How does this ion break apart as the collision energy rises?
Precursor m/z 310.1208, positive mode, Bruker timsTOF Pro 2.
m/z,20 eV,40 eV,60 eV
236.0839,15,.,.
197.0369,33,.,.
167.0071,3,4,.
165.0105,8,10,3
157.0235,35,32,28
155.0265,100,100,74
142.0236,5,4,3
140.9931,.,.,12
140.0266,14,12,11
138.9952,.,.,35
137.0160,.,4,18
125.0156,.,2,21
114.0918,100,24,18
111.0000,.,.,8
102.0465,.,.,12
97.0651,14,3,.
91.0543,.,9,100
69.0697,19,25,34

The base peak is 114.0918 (C6H12NO+) when the collision energy is low and 91.0543 (C7H7+) when it is high.
Adduct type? [M+H]+
Determine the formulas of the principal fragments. 236.0839 C13H15ClNO+; 197.0369 C10H10ClO2+; 165.0105 C9H6ClO+; 155.0265 C8H8ClO+; 140.0266 C7H7ClN+; 137.0160 C8H6Cl+; 125.0156 C7H6Cl+; 114.0918 C6H12NO+
Molecular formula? C16H20ClNO3
Compound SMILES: COC(=O)CC(NC(=O)C1CCCC1)c1ccc(Cl)cc1
